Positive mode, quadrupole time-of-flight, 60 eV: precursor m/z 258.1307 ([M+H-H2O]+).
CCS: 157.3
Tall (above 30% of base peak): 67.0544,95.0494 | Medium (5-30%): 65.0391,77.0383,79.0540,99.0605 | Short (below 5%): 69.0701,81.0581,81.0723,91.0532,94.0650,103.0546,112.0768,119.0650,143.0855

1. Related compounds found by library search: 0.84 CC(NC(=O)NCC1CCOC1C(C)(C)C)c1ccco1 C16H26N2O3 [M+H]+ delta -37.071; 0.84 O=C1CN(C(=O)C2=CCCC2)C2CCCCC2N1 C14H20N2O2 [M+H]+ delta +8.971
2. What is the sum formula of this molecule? C13H19F2NO3
3. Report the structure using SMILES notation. O=C(NC1CCCC1C(=O)O)C1CCC(F)(F)CC1
